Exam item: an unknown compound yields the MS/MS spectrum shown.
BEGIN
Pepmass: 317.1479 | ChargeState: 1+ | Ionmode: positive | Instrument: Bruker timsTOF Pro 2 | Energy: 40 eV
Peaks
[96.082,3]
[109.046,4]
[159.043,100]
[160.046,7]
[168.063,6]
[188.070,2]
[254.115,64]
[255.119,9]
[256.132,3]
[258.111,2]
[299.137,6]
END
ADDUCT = [M+H]+
NEUTRAL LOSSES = H2O (water) to 299.137
FORMULA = C15H19F3N2O2
RDBE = 6
SMILES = NC(=O)CC1(O)CCCN(Cc2ccccc2C(F)(F)F)C1
